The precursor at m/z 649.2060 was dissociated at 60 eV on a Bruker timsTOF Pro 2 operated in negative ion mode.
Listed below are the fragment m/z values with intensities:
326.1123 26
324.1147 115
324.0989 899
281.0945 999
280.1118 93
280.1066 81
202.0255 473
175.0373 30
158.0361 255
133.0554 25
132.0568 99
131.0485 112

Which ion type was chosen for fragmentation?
[2M-H]-
So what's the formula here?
C17H15N3O4
Best-matching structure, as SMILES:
COC(C(=O)Nc1cccc(-c2noc(=O)[nH]2)c1)c1ccccc1
Give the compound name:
2-methoxy-N-[3-(5-oxo-4,5-dihydro-1,2,4-oxadiazol-3-yl)phenyl]-2-phenylacetamide
